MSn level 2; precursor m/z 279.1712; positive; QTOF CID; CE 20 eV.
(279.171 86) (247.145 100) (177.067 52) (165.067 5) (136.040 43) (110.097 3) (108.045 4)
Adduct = [M+H]+
Candidate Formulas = C15H22N2O3 (+3.2 ppm), C10H23ClN6O (+6.2 ppm), C15H22F4 (-6.6 ppm), C9H23N6O2P (+6.9 ppm); 14 CHNOPSFCl formulas within 10 ppm
Formula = C15H22N2O3
Neutral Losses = CH4O (methanol) to 247.145
Smiles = COCC1CCCCN(C(=O)c2cc(C)nc(O)c2)C1
